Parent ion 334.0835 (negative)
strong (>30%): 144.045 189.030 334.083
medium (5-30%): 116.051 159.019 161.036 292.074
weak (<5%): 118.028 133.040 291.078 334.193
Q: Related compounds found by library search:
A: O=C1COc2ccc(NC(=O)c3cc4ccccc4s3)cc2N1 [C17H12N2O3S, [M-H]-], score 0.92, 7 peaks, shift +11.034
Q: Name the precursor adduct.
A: [M-H]-
Q: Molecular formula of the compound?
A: C18H13N3O4
Q: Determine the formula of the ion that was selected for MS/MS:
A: C18H12N3O4-
Q: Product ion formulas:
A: 189.030 C9H5N2O3-, 161.036 C8H5N2O2-, 144.045 C9H6NO-
Q: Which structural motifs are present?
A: amide; lactam; benzene ring; pyridine
Q: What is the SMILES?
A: O=C1COc2ccc(NC(=O)c3cc4ccccc4c(=O)[nH]3)cc2N1
Q: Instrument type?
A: Bruker timsTOF Pro 2
Q: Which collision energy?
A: stepped 20/40/60 eV
Q: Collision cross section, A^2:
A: 180.6
